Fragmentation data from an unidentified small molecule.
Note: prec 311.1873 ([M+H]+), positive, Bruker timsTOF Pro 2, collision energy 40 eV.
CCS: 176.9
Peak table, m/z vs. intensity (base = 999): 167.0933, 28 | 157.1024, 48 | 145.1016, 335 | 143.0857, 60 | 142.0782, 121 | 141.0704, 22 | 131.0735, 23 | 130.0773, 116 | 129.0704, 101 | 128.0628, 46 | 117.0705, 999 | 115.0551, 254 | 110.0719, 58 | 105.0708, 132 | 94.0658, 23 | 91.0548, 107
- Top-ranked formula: C18H22N4O
- What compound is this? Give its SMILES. Cc1ccccc1C1(CNC(=O)Cn2cc(C3CC3)nn2)CC1
